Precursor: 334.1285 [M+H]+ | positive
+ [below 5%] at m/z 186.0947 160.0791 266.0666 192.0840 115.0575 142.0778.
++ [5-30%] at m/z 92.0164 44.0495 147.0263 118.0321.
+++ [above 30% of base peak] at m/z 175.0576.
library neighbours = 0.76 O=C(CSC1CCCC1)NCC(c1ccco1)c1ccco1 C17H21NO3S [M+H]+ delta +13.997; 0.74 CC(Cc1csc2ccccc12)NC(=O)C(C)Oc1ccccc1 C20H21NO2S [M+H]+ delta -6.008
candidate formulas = C18H23NOS2 (-2.7 ppm), C9H17FN9O2P (-4.4 ppm), C10H16FN7O5 (+4.6 ppm); 30 CHNOPSFCl formulas within 5 ppm
formula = C18H23NOS2
fragments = 175.0576 C11H11S+; 92.0164 C2H6NOS+; 44.0495 C2H6N+
smiles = c12ccccc1scc2CC(C)NC(=O)CSC1CCCC1
instrument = Orbitrap ID-X
collision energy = 30% (normalized)
